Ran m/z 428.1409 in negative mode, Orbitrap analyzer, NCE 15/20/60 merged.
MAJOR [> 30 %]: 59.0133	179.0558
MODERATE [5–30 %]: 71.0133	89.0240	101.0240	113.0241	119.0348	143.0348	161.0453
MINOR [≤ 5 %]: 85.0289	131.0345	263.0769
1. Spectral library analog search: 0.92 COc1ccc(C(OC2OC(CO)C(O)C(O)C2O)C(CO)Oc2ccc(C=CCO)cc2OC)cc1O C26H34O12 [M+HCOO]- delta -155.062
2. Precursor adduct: [M+HCOO]-
3. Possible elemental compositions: C14H25NO11 (-0.2 ppm), C15H24ClF2N3O4 (+0.9 ppm), C16H19F6N3O (-1.4 ppm), C19H21N5O2S (+2.9 ppm), C9H25ClF2N7O3P (+3.6 ppm); 48 CHNOPSFCl formulas within 5 ppm
4. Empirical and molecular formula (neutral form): C14H25NO11
5. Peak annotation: 179.0558 C6H11O6-; 71.0133 C3H3O2-; 59.0133 C2H3O2-
6. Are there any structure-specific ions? 113.0241 = hexuronic-acid or hexose ring fragment; 59.0133 = acetate or sugar cross-ring ion
7. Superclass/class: Organooxygen compounds
8. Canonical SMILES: N(C(C)=O)C1C(O)OC(CO)C(OC2OC(CO)C(O)C(O)C2O)C1O
9. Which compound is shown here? N-acetyllactosamine
